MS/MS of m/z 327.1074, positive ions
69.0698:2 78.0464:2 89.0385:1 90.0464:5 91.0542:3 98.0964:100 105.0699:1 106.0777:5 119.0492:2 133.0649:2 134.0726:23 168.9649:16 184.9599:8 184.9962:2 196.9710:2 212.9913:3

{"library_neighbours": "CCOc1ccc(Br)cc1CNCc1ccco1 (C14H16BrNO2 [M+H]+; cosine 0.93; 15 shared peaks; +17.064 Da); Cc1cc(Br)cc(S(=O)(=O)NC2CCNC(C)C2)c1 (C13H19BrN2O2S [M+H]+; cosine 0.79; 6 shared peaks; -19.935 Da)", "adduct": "[M+H]+", "neutral_mass": "326.0994", "formula": "C15H23BrN2O", "fragments": "184.9599 C7H6BrO+; 168.9649 C7H6Br+; 134.0726 C9H10O+; 106.0777 C8H10+; 98.0964 C6H12N+", "groups": "secondary amine; benzene ring; piperidine; aryl bromide", "smiles": "CCOc1ccc(Br)cc1CNCC1CCNCC1", "instrument": "Orbitrap ID-X", "collision_energy": "NCE 60"}
